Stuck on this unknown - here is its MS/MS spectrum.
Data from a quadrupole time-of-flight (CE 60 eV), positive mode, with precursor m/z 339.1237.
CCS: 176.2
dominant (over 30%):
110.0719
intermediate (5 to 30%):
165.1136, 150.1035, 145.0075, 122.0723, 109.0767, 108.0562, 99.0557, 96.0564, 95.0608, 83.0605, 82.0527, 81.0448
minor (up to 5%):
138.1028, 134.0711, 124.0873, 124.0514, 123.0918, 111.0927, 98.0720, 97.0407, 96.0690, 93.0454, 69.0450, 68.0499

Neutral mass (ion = [M+H]+): 339.1237 - 1.0073 = 338.1164 Da.
Mass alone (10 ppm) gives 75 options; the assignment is C13H18N6O3S, error +0.9 ppm, RDBE 8.
How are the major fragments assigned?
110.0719 C5H8N3+, loss of C8H11N3O3S
109.0767 C6H9N2+, loss of C7H10N4O3S
108.0562 C5H6N3+, loss of C8H13N3O3S
96.0564 C4H6N3+, loss of C9H13N3O3S
81.0448 C4H5N2+, loss of C9H14N4O3S
Pieces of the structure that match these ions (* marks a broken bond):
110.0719 *CN(*)c1ccnn1C
108.0562 *CN(*)c1ccnn1C
96.0564 *N(*)c1ccnn1C
Solution: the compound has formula C13H18N6O3S and SMILES Cn1nccc1N1CCCC(NS(=O)(=O)c2ccnn2C)C1=O.
